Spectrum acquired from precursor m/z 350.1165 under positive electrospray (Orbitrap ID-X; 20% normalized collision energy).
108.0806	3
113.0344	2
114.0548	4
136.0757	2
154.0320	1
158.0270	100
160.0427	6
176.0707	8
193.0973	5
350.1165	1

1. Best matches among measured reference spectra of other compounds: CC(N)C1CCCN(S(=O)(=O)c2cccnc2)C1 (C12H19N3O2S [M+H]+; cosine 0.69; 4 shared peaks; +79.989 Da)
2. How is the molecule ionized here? [M+H]+
3. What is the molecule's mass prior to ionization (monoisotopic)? 349.1096
4. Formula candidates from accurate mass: C15H21ClFNO5 (0.0 ppm), C13H23ClF3NO2S (+0.6 ppm), C16H19N3O4S (-1.2 ppm), C11H20ClN7O2S (+1.3 ppm), C24H15NO2 (-3.0 ppm); 43 CHNOPSFCl formulas within 5 ppm
5. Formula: C16H19N3O4S
6. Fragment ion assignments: 176.0707 C10H10NO2+, 160.0427 C6H10NO2S+, 158.0270 C6H8NO2S+
7. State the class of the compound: Carboxylic acids and derivatives / Amino acids, peptides, and analogues
8. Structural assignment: CC1=C(C(=O)O)N2C(=O)C(NC(=O)C(N)C3=CCC=CC3)C2SC1
9. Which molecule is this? cephradine
